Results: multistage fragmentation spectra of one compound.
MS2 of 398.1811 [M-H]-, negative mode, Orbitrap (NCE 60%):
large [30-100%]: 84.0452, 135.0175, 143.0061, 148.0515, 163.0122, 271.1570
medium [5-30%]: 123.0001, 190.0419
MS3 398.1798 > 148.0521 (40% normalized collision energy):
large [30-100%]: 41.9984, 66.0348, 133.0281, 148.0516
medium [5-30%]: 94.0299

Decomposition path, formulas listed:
C18H23F3N5O2- -(C11H17F3N2O)-> C7H6N3O-
1. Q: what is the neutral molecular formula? C18H24F3N5O2
2. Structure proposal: C1CN(C(=O)Nc2cn(CC(F)(F)F)nc2C2CC2)CCC1N1CCCC1=O
